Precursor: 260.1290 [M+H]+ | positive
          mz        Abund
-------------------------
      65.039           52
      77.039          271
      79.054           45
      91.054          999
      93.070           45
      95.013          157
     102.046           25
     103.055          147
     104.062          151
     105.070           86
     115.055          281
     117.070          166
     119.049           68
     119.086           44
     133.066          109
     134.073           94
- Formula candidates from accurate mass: C7H19ClFN5O2 (+2.3 ppm), C6H19FN5O3P (+3.0 ppm), C15H17NO3 (+3.4 ppm), C8H14FN7O2 (+9.3 ppm); 14 CHNOPSFCl formulas within 10 ppm
- Formula: C15H17NO3
- Fragment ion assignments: 133.066 C9H9O+, 117.070 C9H9+, 115.055 C9H7+, 104.062 C8H8+, 103.055 C8H7+, 95.013 C5H3O2+, 91.054 C7H7+, 77.039 C6H5+
- Putative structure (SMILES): o1cccc1C(=O)NCCc1cc(C)ccc1OC
- What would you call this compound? N-[2-(2-methoxy-5-methylphenyl)ethyl]furan-2-carboxamide
- Instrument: Bruker timsTOF Pro 2
- CE: 60 eV
- CCS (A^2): 156.6
